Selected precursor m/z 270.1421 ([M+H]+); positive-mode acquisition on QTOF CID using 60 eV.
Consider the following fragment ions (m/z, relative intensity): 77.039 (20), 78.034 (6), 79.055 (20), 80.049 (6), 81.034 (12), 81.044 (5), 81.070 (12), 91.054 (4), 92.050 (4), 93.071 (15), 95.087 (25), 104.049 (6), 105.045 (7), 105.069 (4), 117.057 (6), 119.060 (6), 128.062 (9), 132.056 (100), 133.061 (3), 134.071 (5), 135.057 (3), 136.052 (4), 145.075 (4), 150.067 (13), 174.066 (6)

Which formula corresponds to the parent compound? C13H17F2N3O. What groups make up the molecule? amide, pyrazole. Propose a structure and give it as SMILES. Cc1[nH]nc(C(F)F)c1NC(=O)C1C2CCCCC21. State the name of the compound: N-[3-(difluoromethyl)-5-methyl-1H-pyrazol-4-yl]bicyclo[4.1.0]heptane-7-carboxamide.
